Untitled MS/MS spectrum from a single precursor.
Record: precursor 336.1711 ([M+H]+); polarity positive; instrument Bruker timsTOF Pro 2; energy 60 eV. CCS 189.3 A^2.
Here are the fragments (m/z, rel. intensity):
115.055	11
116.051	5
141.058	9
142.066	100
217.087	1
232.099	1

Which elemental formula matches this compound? C20H21N3O2. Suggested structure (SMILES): CC(CO)NC(=O)c1ccc(NCc2cccc3cccnc23)cc1.
